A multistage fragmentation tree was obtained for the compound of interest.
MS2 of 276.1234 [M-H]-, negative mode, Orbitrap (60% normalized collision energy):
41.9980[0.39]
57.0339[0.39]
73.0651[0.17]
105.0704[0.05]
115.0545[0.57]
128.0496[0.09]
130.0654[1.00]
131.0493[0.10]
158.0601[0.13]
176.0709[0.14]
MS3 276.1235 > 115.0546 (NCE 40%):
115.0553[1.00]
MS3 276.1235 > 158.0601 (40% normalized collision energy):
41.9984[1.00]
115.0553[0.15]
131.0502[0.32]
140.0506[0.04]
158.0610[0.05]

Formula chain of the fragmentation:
C15H18NO4- -(C6H11NO4)-> C9H7-
C15H18NO4- -(C5H10O3)-> C10H8NO-
formula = C15H19NO4
class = Organoheterocyclic compounds > Tetrahydroisoquinolines
smiles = CC(C)(C)OC(=O)N1Cc2ccccc2CC1C(=O)O
name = Boc-D-Tic-OH
